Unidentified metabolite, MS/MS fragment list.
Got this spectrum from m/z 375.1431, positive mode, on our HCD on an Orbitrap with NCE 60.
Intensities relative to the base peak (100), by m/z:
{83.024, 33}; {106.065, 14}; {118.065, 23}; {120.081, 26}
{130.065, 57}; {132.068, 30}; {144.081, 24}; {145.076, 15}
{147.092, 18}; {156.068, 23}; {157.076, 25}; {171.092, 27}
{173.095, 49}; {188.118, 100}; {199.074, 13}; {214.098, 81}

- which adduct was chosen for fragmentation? [M+H]+
- Composition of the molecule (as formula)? C19H17F3N4O
- 2D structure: Fc1cc(CNC(=O)Nc2c(-c3ccccc3)c(C)nn2C)cc(F)c1F
- Name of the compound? 3-(1,3-dimethyl-4-phenyl-1H-pyrazol-5-yl)-1-[(3,4,5-trifluorophenyl)methyl]urea
